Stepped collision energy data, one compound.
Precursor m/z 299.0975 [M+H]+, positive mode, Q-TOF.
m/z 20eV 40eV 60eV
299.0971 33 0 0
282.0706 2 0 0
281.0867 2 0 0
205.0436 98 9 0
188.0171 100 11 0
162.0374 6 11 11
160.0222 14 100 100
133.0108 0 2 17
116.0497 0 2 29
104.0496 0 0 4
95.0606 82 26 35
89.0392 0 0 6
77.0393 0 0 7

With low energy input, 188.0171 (C10H6NOS+) is the prominent product ion; with high energy input, 160.0222 (C9H6NS+) is.
Q: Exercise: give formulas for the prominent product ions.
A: 205.0436 C10H9N2OS+; 188.0171 C10H6NOS+; 162.0374 C9H8NS+; 160.0222 C9H6NS+; 95.0606 C5H7N2+
Q: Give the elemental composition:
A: C15H14N4OS
Q: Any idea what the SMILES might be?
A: Cc1cc(CNC(=O)c2cnc(-c3ccccc3)s2)[nH]n1
